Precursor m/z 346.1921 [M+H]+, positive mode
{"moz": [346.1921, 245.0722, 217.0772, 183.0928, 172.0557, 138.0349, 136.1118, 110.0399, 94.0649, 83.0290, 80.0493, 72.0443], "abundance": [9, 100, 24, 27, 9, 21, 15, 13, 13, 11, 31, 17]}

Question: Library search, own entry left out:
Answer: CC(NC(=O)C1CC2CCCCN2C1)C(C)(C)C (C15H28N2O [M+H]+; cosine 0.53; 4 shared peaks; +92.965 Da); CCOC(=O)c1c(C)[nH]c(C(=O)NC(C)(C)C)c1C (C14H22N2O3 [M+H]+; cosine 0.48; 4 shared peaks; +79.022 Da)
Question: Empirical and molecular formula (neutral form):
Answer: C19H24FN3O2
Question: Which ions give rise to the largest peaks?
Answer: 245.0722 C13H10FN2O2+; 217.0772 C12H10FN2O+; 183.0928 C9H12FN2O+; 138.0349 C7H5FNO+; 136.1118 C9H14N+; 110.0399 C6H5FN+; 80.0493 C5H6N+; 72.0443 C3H6NO+
Question: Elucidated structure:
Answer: N(C(=O)C(CC(C)C)n1cccc1)c1ccc(F)c(C(=O)N(C)C)c1
Question: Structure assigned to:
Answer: 2-fluoro-N,N-dimethyl-5-{[4-methyl-2-(1H-pyrrol-1-yl)pentanoyl]amino}benzamide
Question: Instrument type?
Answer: Orbitrap ID-X, MSn scans merged into one pseudo-MS2
Question: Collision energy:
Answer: stepped or merged NCE 20/30/40/60
